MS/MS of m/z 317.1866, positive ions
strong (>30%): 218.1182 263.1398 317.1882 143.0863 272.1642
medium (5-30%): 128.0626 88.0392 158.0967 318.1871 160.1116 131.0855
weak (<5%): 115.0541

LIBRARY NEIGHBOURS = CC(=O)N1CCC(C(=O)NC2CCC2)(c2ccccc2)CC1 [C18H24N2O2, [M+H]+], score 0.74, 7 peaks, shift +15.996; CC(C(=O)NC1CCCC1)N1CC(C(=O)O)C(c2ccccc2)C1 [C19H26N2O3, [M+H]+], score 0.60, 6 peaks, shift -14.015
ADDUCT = [M+H]+
CANDIDATE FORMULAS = C18H24N2O3 (+2.0 ppm), C13H25ClN6O (+4.7 ppm), C11H21FN8O2 (+6.9 ppm); 24 CHNOPSFCl formulas within 10 ppm
FORMULA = C18H24N2O3
PRECURSOR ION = C18H25N2O3+
FRAGMENTS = 263.1398 C14H19N2O3+, 218.1182 C13H16NO2+, 143.0863 C11H11+
GROUPS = amide, benzene ring, piperidine
SMILES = NC(=O)C1(c2ccccc2)CCN(C(=O)COCC2CC2)CC1
INSTRUMENT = Bruker timsTOF Pro 2
COLLISION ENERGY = stepped 20/40/60 eV
CCS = 175.9
